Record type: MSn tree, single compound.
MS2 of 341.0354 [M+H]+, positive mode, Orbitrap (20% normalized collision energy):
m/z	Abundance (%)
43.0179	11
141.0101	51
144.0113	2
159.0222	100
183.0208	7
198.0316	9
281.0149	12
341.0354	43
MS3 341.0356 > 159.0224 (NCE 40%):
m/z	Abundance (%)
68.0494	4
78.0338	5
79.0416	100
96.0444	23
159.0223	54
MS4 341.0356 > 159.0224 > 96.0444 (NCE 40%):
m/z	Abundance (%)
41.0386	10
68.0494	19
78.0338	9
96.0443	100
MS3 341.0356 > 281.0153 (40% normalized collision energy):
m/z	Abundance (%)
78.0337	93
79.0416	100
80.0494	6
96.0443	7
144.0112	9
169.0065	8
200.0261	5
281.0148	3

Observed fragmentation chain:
C14H14ClN2O4S+ -(C9H7ClO2)-> C5H7N2O2S+
C14H14ClN2O4S+ -(C2H4O2)-> C12H10ClN2O2S+
So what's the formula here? C14H13ClN2O4S
Translate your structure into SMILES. O=S(=O)(NC(CC(=O)O)c1cccc(Cl)c1)c1cccnc1
